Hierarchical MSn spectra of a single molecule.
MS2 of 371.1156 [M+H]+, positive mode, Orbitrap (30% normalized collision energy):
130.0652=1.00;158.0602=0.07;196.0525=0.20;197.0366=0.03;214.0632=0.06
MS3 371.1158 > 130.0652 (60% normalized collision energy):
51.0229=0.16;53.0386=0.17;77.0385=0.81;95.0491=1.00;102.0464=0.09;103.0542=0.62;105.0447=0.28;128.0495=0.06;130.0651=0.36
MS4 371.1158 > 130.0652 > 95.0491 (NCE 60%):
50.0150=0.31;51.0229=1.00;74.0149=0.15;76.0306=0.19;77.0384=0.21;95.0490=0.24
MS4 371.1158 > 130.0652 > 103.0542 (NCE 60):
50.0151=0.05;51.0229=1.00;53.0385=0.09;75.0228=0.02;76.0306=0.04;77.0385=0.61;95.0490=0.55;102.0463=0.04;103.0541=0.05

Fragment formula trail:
C20H20ClN2O3+ -(C11H12ClNO3)-> C9H8N+ -(CHN)-> C8H7+
formula: C20H19ClN2O3
class: Carboxylic acids and derivatives / Amino acids, peptides, and analogues
smiles: O=C(O)CC(CNC(=O)Cc1c[nH]c2ccccc12)c1ccc(Cl)cc1
